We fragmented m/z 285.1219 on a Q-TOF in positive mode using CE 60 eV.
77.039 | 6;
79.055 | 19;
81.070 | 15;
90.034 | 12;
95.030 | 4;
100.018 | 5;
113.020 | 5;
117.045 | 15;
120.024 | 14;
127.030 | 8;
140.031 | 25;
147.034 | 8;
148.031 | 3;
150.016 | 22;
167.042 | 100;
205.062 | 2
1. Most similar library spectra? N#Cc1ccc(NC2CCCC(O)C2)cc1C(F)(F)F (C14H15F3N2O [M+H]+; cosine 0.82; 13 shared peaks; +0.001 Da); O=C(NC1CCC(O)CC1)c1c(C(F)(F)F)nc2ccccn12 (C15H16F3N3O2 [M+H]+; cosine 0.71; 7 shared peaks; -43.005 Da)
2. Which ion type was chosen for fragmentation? [M+H]+
3. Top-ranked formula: C14H15F3N2O
4. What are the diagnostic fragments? 77.039 = phenyl
5. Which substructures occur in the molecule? alcohol, aniline nitrogen, nitrile, benzene ring, trifluoromethyl
6. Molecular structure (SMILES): N#Cc1ccc(NC2CCC(O)CC2)cc1C(F)(F)F
